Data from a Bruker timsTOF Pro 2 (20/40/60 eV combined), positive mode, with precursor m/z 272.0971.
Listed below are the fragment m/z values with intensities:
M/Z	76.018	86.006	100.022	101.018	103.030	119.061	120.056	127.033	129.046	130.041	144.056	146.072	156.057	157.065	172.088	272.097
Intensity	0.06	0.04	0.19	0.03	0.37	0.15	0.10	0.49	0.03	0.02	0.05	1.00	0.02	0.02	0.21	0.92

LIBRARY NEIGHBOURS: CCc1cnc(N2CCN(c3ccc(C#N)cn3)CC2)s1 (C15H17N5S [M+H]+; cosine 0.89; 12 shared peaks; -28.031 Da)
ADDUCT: [M+H]+
FORMULA: C13H13N5S
GROUPS: nitrile, pyridine, piperazine, thiazole
SMILES: N#Cc1ccc(N2CCN(c3nccs3)CC2)nc1
